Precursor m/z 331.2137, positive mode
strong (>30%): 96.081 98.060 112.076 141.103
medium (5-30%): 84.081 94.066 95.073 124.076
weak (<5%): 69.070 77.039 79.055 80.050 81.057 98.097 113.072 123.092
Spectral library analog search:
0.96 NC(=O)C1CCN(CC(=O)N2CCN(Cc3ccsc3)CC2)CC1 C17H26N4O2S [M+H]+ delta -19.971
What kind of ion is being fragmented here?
[M+H]+
Which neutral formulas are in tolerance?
C13H29F3N4S (-0.2 ppm), C11H26N10S (+0.5 ppm), C18H26N4O2 (+2.6 ppm), C17H30O6 (+6.6 ppm), C15H27F5N2 (-9.1 ppm); 20 CHNOPSFCl formulas within 10 ppm
From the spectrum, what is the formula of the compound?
C18H26N4O2
Any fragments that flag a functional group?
84.081 = tetrahydropyridinium (piperidine type)
Compound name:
1-[2-oxo-2-(4-phenylpiperazin-1-yl)ethyl]piperidine-4-carboxamide
Suggested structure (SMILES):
NC(=O)C1CCN(CC(=O)N2CCN(c3ccccc3)CC2)CC1
MS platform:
Bruker timsTOF Pro 2
Which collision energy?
60 eV
CCS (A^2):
188.5
